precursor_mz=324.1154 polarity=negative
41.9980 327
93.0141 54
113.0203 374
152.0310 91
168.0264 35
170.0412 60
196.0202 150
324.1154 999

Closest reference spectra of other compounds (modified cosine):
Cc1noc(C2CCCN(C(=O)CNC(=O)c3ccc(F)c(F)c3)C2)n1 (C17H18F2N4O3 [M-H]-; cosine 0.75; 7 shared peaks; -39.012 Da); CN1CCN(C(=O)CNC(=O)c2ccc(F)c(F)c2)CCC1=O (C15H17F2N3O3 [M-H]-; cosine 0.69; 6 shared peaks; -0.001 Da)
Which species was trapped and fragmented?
[M-H]-
Formulas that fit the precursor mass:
C18H16FN3O2 (+0.1 ppm), C19H20NO2P (-1.5 ppm), C15H17F2N3O3 (-3.4 ppm), C14H25Cl2NO3 (+4.7 ppm); 24 CHNOPSFCl formulas within 5 ppm
Elemental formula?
C15H17F2N3O3
What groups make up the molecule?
amide; lactam; benzene ring; aryl fluoride
Identify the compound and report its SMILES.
O=C(CNC(=O)c1ccc(F)c(F)c1)NC1CCCCNC1=O
Instrument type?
Orbitrap ID-X
Which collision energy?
stepped or merged NCE 20/30/45/60
